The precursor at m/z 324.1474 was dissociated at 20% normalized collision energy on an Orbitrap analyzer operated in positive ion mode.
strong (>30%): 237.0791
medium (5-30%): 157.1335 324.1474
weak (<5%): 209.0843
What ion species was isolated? [M+H]+
How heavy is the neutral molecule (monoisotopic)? 323.1401
Possible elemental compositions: C16H22ClN3O2 (+0.2 ppm), C9H21F4N5OS (-0.5 ppm), C15H22N3O3P (+0.8 ppm), C13H23ClFN3O3 (-3.3 ppm), C14H21N5O2S (-4.6 ppm); 18 CHNOPSFCl formulas within 5 ppm
What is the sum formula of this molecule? C16H22ClN3O2
Best-matching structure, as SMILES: CN(CC(=O)NC(C)C)C1CCN(c2ccccc2Cl)C1=O
Name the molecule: 2-{[1-(2-chlorophenyl)-2-oxopyrrolidin-3-yl](methyl)amino}-N-(propan-2-yl)acetamide
